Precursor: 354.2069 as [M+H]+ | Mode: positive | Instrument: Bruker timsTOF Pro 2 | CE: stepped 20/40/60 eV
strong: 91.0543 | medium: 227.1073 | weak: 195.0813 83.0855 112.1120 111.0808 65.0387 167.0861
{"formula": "C22H27NO3", "smiles": "COc1cc(CNC(=O)C2CCCCC2)ccc1OCc1ccccc1"}
